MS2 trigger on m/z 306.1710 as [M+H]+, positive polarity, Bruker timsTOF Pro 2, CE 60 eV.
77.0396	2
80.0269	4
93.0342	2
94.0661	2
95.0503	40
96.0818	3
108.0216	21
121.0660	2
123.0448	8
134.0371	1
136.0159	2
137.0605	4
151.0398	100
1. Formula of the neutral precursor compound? C17H23NO4
2. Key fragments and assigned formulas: 151.0398 C8H7O3+, 137.0605 C8H9O2+, 123.0448 C7H7O2+, 108.0216 C6H4O2+, 95.0503 C6H7O+, 80.0269 C5H4O+
3. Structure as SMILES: CCCOc1cc(OC)ccc1C(=O)N1CC(O)C2(CC2)C1
